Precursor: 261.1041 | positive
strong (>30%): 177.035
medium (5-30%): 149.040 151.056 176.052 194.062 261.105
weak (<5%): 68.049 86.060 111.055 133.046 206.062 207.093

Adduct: [M+H]+. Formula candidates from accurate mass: C6H15ClF2N6O (+1.7 ppm), C14H13FN2O2 (+2.8 ppm), C17H12N2O (+7.2 ppm); 22 CHNOPSFCl formulas within 10 ppm. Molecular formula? C14H13FN2O2. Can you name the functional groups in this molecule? amide; nitrile; benzene ring; aryl fluoride. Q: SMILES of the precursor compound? CC(C#N)CNC(=O)C1=Cc2cc(F)ccc2OC1. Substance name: N-(2-cyano-2-methylethyl)-6-fluoro-2H-chromene-3-carboxamide. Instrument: Bruker timsTOF Pro 2. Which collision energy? 20 eV. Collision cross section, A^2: 161.3.
